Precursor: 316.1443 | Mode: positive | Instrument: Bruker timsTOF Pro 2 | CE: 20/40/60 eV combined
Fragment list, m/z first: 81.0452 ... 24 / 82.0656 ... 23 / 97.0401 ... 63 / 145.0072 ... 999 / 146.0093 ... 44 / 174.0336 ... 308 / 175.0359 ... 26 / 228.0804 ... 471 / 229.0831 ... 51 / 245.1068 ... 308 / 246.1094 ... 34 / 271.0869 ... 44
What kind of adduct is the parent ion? [M+H]+. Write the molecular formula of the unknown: C12H21N5O3S. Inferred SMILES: CCNC(=O)NC1CCN(S(=O)(=O)c2cnn(C)c2)CC1.
